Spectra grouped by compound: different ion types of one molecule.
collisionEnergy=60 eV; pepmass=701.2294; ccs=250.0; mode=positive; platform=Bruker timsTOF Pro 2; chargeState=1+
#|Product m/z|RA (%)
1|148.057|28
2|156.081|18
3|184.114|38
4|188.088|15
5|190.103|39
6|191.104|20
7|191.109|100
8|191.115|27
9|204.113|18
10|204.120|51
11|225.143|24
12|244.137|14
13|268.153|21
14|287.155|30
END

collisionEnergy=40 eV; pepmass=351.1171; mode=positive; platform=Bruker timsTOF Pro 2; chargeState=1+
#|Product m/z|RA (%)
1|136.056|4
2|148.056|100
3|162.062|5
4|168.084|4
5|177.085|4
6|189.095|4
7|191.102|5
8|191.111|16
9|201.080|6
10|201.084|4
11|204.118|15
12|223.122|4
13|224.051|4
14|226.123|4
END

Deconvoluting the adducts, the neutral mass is 350.1111 from 701.2294 as [2M+H]+; 350.1098 from 351.1171 as [M+H]+.
Question: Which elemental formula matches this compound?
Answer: C17H19FN2O3S
Question: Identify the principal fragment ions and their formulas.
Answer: from the [M+H]+ precursor, 148.056 C9H7FN+; 136.056 C8H7FN+
Question: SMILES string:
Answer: Cc1cc(CS(=O)(=O)N2CC3(CCCC3)c3cccc(F)c32)no1
